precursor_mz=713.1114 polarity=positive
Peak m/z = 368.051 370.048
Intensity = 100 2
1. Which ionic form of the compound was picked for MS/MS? [2M+Na]+
2. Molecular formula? C16H15N3O2S2
3. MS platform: Bruker timsTOF Pro 2
4. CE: 40 eV
5. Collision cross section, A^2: 261.1
